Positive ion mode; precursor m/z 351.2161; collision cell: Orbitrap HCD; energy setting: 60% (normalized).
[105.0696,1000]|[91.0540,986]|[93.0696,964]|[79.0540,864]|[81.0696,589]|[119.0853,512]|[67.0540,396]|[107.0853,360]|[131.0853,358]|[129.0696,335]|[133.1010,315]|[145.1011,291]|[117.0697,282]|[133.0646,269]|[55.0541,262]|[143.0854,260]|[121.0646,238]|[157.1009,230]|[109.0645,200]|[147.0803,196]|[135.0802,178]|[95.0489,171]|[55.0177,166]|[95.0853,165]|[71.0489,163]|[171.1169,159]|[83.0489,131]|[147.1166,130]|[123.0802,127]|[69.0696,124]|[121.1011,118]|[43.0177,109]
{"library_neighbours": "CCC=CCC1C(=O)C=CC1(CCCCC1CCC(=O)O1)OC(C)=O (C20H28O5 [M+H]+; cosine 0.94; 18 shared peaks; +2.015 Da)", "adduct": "[M+H]+", "neutral_mass": "350.2093", "candidate_formulas": "C20H30O5 (-1.4 ppm), C13H27FN6O4 (+3.0 ppm), C13H30N6O3S (-3.4 ppm), C13H27F5N4O (-4.8 ppm); 13 CHNOPSFCl formulas within 5 ppm", "formula": "C20H30O5", "fragments": "105.0696 C8H9+, 93.0696 C7H9+, 91.0540 C7H7+", "class": "Lipids and lipid-like molecules > Fatty Acyls > Fatty acids and conjugates", "smiles": "CCC=CCC1=C(CCCCC(CCC(=O)O)OC(C)=O)CCC1=O"}
